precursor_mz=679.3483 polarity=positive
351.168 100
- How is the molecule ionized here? [2M+Na]+
- Identify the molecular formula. C19H24N2O3
- Which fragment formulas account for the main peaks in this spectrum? 351.168 C19H24N2NaO3+
- Instrument: Bruker timsTOF Pro 2
- Collision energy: 60 eV
- CCS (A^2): 258.5
